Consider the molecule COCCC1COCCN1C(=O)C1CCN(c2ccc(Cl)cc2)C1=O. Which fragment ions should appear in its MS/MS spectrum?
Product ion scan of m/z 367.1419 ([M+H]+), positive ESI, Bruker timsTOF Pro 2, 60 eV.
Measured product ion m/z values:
86.061	48	C4H8NO+
111.001	28	C6H4Cl+
117.058	16	C8H7N+
130.066	50	C9H8N+
131.074	39	C9H9N+
138.011	100	C7H5ClN+
159.069	10
166.006	10	C8H5ClNO+
166.043	48	C9H9ClN+
194.038	90	C10H9ClNO+
221.048	7	C11H10ClN2O+
222.034	17
